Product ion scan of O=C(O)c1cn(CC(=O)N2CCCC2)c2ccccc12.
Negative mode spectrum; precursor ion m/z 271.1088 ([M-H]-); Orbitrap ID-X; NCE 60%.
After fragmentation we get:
- 130.066 (100) C9H8N-
- 128.050 (51) C9H6N-
- 116.050 (42) C8H6N-
- 146.061 (31) C9H8NO-
